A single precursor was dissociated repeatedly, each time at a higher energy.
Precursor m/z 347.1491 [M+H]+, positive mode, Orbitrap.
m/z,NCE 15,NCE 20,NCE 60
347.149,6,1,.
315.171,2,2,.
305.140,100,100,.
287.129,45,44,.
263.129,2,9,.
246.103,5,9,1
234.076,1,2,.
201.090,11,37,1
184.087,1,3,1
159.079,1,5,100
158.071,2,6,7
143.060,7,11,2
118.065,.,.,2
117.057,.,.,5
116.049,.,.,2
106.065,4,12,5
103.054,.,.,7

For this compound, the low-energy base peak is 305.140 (C18H17N4O+) and the high-energy base peak is 159.079 (C9H9N3+).
{"fragments": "305.140 C18H17N4O+; 287.129 C18H15N4+; 159.079 C9H9N3+; 143.060 C9H7N2+; 106.065 C7H8N+", "formula": "C20H18N4O2", "smiles": "CC(=O)N1c2nc(-c3ccccc3)cn2N(C(C)=O)C1c1ccccc1"}
